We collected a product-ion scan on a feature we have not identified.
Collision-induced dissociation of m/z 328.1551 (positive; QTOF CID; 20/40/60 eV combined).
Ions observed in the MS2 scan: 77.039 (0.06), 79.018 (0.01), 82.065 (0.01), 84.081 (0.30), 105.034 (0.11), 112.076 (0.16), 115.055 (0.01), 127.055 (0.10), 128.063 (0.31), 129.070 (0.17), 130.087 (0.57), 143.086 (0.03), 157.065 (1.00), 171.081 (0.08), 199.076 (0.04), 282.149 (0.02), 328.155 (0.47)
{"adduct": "[M+H]+", "neutral_mass": "327.1471", "precursor_ion": "C19H22NO4+", "fragments": "157.065 C11H9O+; 130.087 C6H12NO2+; 129.070 C10H9+; 128.063 C10H8+; 127.055 C10H7+; 112.076 C6H10NO+; 105.034 C7H5O+; 84.081 C5H10N+", "diagnostic_ions": "77.039 = phenyl", "formula": "C19H21NO4", "rdbe": "10", "groups": "carboxylic acid, amide, benzene ring, pyrrolidine, furan", "smiles": "CC1(C(=O)O)CCN(C(=O)CCc2ccc(-c3ccccc3)o2)C1"}
